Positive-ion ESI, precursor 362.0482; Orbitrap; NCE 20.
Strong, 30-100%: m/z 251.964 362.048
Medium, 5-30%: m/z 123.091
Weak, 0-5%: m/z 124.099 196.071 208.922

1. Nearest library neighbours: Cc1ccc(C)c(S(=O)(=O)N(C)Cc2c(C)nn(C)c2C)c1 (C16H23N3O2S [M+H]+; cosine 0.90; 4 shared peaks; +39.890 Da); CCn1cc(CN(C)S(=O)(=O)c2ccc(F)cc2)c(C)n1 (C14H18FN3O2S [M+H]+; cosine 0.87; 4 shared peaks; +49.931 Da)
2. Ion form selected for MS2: [M+H]+
3. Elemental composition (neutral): C14H17Cl2N3O2S
4. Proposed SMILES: c1(S(=O)(=O)N(C)Cc2cnn(CC)c2C)cc(Cl)ccc1Cl
